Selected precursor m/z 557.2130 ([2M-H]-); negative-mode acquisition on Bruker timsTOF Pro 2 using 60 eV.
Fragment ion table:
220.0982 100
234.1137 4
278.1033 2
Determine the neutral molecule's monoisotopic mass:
279.1107
Ion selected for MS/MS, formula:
C28H33N2O10-
Which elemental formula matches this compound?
C14H17NO5
Number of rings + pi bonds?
7
Output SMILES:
CC1(NC(=O)c2cccc(OCC(=O)O)c2)CCOC1
Name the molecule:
2-{3-[(3-methyloxolan-3-yl)carbamoyl]phenoxy}acetic acid
